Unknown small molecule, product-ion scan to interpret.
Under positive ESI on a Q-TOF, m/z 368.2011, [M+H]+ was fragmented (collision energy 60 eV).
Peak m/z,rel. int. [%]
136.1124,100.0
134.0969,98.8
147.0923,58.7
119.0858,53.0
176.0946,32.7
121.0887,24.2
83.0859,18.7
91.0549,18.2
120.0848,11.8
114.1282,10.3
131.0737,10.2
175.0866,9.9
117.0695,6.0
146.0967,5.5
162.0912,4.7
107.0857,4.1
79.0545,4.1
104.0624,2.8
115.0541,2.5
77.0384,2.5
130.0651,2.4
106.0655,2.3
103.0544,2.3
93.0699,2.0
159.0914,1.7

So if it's [M+H]+, the molecule itself is 368.2011 - 1.0073 = 367.1938 Da.
44 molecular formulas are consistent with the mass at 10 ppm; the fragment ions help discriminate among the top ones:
C18H27ClFN5 -0.2 ppm, 98%
C18H29N3O3S +2.3 ppm, 100%
C15H25N7O4 -8.1 ppm, 98%
C18H29N3O3S explains m/z 120.0848 as C5H14NS+, a fragment for which C15H25N7O4 has no subformula.
Formula C18H29N3O3S matches the most product ion signal (+2.3 ppm, 6 rings plus double bonds).
Candidate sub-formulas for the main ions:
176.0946 C10H12N2O+, loss of C8H18NO2S
147.0923 C9H11N2+, loss of C9H19NO3S
136.1124 C9H14N+, loss of C9H16N2O3S
134.0969 C9H12N+, loss of C9H18N2O3S
119.0858 C9H11+, loss of C9H19N3O3S
This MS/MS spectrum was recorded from Cc1cc(C)c(NC(=O)CNS(=O)(=O)N(C)C2CCCCC2)c(C)c1, which has the formula C18H29N3O3S.
